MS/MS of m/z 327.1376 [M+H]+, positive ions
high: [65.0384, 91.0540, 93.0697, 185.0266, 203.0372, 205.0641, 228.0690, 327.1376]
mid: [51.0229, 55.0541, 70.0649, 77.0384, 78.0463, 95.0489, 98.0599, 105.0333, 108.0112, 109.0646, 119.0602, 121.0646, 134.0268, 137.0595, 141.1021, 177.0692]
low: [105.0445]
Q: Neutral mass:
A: 326.1300
Q: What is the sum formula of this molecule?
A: C15H22N2O4S
Q: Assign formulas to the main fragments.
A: 228.0690 C10H14NO3S+, 185.0266 C8H9O3S+, 91.0540 C7H7+
Q: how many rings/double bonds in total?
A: 6
Q: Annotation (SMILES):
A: COc1ccc(C)cc1S(=O)(=O)N(C)CC(=O)N1CCCC1
Q: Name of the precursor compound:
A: 2-Methoxy-5,N-dimethyl-N-(2-oxo-2-pyrrolidin-1-yl-ethyl)-benzenesulfonamide
Q: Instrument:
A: Orbitrap ID-X, MSn scans merged into one pseudo-MS2
Q: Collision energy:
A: stepped or merged NCE 20/30/40/60
